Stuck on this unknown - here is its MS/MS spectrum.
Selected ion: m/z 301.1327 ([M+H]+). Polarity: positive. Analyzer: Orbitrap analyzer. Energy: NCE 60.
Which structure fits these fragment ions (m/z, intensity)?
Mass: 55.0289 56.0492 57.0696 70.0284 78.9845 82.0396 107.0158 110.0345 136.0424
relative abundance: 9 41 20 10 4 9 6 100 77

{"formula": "C12H20N4O3S", "smiles": "CC(C)(C)n1cc(NC(=O)N2CCS(=O)(=O)CC2)cn1"}
